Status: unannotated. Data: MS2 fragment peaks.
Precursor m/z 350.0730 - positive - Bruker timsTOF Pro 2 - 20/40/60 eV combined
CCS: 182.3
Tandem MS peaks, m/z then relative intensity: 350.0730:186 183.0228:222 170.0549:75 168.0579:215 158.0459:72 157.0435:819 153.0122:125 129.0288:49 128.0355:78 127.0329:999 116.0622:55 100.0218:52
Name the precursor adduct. [M+H]+. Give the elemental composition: C16H16ClN3O2S. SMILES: O=C(Nc1nc2c(s1)COCC2)NC1(c2cccc(Cl)c2)CC1.
